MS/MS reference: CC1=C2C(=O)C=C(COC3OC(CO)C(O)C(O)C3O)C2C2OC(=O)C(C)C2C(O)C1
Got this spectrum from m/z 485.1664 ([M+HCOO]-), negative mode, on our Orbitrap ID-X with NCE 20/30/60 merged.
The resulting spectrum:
44.998/20 CHO2-, 59.014/33 C2H3O2-, 71.014/13 C3H3O2-, 89.024/22 C3H5O3-, 101.024/11 C4H5O3-, 119.035/11 C4H7O4-, 179.056/15 C6H11O6-, 197.097/30 C14H13O-, 215.107/100 C14H15O2-, 259.096/15 C15H15O4-, 421.148/13 C21H25O9-, 439.158/37 C21H27O10-
